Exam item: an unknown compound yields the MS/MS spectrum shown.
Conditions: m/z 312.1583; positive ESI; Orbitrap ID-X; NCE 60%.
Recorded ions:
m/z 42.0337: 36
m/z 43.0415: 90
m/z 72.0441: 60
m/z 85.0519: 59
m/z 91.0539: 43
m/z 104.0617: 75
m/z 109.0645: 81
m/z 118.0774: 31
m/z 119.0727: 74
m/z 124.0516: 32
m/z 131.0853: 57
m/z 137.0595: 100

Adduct [M+H]+ -> M = 312.1583 - 1.0073 = 311.1510 Da
Even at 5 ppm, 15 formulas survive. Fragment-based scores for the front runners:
C13H22N5O2P -0.3 ppm, 100%
C14H22ClN5O -0.9 ppm, 100%
C12H18FN7O2 +1.4 ppm, 100%
C19H21NO3 -3.6 ppm, 100%
C17H20F3NO +4.3 ppm, 82%
Candidate C19H21NO3 preferred (-3.6 ppm, RDBE 10); candidates such as C13H22N5O2P achieve the same coverage only with more heteroatom kinds.
Reading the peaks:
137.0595 C8H9O2+, loss of C11H13NO
131.0853 C10H11+, loss of C9H11NO3
119.0727 C8H9N+, loss of C11H13O3
109.0645 C7H9O+, loss of C12H13NO2
104.0617 C8H8+, loss of C11H14NO3
91.0539 C7H7+, loss of C12H15NO3; benzyl/tropylium
85.0519 C4H7NO+, loss of C15H15O2
72.0441 C3H6NO+, loss of C16H16O2
43.0415 C2H5N+, loss of C17H17O3
Fragment-to-structure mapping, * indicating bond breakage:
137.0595 *COc1ccc(OC)cc1
131.0853 *CCC(C*)c1ccccc1
109.0645 *c1ccc(OC)cc1
91.0539 *C(*)c1ccccc1
Formula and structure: C19H21NO3; COc1ccc(OCC(=O)N2CCC(c3ccccc3)C2)cc1
